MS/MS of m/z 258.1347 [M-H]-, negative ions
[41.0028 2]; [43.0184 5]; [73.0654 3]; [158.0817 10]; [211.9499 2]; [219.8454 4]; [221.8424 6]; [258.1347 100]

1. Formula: C12H21NO5
2. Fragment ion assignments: 158.0817 C7H12NO3-; 43.0184 C2H3O-
3. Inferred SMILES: CC(C)(C)OC(=O)N1CC(C(=O)O)OC(C)(C)C1
4. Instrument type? Orbitrap ID-X
5. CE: NCE 20%
